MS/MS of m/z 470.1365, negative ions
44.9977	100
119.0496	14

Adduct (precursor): [M+HCOO]-. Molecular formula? C20H22F3N3O2S. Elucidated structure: c1nc(N2CC3CCN(S(=O)(=O)CCc4ccccc4)C3C2)ccc1C(F)(F)F. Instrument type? Orbitrap ID-X. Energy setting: NCE 60%.
